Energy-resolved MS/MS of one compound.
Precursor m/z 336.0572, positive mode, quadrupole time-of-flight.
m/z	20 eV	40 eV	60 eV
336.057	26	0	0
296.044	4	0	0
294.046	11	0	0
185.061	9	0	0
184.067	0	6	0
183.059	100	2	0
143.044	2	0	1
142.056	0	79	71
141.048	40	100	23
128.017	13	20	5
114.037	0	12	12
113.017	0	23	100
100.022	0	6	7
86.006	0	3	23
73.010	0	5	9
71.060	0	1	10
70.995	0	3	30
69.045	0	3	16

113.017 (C4H5N2S+) becomes the base peak at high energy, while 183.059 (C8H11N2OS+) holds that role at low energy.
Precursor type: [M+H]+
Which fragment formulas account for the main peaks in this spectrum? 294.046 C13H13ClN3OS+, 183.059 C8H11N2OS+, 142.056 C6H10N2S+, 141.048 C6H9N2S+, 113.017 C4H5N2S+, 86.006 C3H4NS+
What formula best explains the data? C15H14ClN3O2S
Candidate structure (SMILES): C(Oc1ccc(C#N)cc1Cl)c1csc(N(CC)C(C)=O)n1
